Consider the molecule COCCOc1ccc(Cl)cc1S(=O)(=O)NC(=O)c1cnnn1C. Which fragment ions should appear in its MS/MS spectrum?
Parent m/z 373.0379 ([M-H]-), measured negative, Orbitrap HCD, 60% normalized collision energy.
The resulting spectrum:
Product m/z|height
41.0028|5
41.9980|32
54.0344|6
126.9950|100
141.9820|43
164.9980|11
173.9540|40
